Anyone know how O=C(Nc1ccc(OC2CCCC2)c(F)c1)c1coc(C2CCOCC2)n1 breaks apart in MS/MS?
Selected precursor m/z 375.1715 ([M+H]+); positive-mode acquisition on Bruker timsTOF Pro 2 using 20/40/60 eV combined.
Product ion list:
{79.0554, 2} | {94.0663, 9} | {96.0818, 4} <C6H10N+> | {106.0663, 6} | {122.0610, 8} | {124.0766, 6} | {134.0611, 5} | {150.0560, 13} | {152.0719, 12} | {162.0559, 5} | {180.0665, 75} | {198.0773, 7} | {289.0992, 12} <C15H14FN2O3+> | {307.1100, 63} <C15H16FN2O4+> | {357.1619, 4} <C20H22FN2O3+> | {375.1723, 100} <C20H24FN2O4+>
CCS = 199.5
